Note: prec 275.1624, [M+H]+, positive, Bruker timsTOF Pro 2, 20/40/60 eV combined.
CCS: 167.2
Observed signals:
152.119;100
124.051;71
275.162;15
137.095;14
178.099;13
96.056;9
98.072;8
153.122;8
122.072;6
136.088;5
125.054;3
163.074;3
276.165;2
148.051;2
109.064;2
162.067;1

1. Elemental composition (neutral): C13H18N6O
2. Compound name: 1-(6-tert-butylpyridazin-3-yl)-3-(1-methyl-1H-pyrazol-3-yl)urea
3. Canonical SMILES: Cn1ccc(NC(=O)Nc2ccc(C(C)(C)C)nn2)n1
